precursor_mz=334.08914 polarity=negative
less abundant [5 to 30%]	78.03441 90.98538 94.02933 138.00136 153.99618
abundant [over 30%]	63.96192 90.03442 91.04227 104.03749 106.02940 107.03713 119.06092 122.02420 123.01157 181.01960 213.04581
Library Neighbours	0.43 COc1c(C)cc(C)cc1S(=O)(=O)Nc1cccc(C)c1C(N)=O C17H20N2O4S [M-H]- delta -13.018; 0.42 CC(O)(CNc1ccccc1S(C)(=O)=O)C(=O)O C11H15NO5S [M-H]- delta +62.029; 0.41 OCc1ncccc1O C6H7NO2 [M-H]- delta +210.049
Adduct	[M-H]-
Candidate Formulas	C12H21N3O4S2 (-2.8 ppm), C10H12F3N7O3 (+3.1 ppm), C10H20F3N3O2S2 (+4.5 ppm), C14H16F3NO5 (-4.9 ppm); 39 CHNOPSFCl formulas within 5 ppm
Formula	C12H21N3O4S2
Fragments	213.04581 C9H11NO3S-, 181.01960 C8H7NO2S-, 153.99618 C6H4NO2S-, 123.01157 C3H7O3S-, 91.04227 C6H5N-, 90.98538 C2H3O2S-, 90.03442 C6H4N-, 63.96192 O2S-
Smiles	CN=S(=O)(c1ccc(NS(=O)(=O)CCOC)cc1)N(C)C
Name	4-(2-methoxyethanesulfonamido)-N,N,N-trimethylbenzene-1-sulfonoimidamide
Instrument	Orbitrap ID-X
Collision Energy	NCE 60
